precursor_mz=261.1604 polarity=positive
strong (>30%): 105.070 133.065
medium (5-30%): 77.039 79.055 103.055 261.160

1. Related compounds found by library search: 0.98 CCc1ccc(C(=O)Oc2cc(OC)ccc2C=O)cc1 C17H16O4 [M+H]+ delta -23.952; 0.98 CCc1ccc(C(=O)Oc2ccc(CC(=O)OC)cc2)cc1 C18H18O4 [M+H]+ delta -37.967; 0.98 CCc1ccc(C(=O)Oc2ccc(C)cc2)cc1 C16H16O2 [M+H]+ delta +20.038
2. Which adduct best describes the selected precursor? [M+H]+
3. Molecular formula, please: C15H20N2O2
4. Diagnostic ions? 77.039 = phenyl
5. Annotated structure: Cc1cccc(C(=O)N2CCC(CC(N)=O)C2)c1C
6. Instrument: Bruker timsTOF Pro 2
7. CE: 20/40/60 eV combined
8. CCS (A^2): 160.3
